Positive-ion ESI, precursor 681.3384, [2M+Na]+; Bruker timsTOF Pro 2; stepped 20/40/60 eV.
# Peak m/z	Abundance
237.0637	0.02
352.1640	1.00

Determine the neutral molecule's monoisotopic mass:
329.1739
What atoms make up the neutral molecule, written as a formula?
C18H23N3O3
MS2 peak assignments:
352.1640 C18H23N3NaO3+
Structure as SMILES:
Cc1ccc(-c2nc(CNC(=O)N3CC(C)OC(C)C3)co2)cc1
